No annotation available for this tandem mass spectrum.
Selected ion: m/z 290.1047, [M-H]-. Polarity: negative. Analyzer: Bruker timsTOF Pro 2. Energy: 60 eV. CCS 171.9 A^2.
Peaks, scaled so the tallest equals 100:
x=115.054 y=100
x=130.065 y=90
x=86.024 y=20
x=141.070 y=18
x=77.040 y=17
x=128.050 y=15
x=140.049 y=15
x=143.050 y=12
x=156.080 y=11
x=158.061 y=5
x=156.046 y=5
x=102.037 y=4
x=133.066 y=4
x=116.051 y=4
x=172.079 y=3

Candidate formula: C15H17NO5
Resolved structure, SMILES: O=C(NC1(C(=O)O)CCc2ccccc21)C1COCCO1
Compound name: 1-(1,4-dioxane-2-amido)-2,3-dihydro-1H-indene-1-carboxylic acid
